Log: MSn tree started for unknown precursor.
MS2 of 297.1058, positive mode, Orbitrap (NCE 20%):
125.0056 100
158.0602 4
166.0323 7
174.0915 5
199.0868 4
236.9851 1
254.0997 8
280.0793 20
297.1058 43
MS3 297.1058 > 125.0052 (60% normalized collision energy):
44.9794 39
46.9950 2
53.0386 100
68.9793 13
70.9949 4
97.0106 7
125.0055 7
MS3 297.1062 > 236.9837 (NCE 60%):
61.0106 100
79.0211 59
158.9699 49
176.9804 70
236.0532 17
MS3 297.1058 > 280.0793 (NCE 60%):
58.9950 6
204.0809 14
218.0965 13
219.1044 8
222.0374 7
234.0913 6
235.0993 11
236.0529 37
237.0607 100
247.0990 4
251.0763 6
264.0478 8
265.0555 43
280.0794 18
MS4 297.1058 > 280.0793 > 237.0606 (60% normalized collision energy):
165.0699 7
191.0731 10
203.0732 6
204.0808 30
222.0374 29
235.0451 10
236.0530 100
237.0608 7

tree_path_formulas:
C17H17N2OS+ -(C11H12N2)-> C6H5OS+
C17H17N2OS+ -(H3N)-> C17H14NOS+ -(C2H3O)-> C15H11NS+
Which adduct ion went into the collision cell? [M+H-H2O]+. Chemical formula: C17H18N2O2S. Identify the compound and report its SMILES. Cc1csc(C(=O)NCC(O)c2cn(C)c3ccccc23)c1.
